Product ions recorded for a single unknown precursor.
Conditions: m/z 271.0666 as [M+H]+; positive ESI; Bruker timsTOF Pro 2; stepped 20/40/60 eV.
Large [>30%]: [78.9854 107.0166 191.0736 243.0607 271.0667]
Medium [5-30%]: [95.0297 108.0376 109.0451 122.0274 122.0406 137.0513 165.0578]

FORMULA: C10H11FN4O2S
SMILES: CS(=O)(=O)CCn1nnc(-c2cccc(F)c2)n1
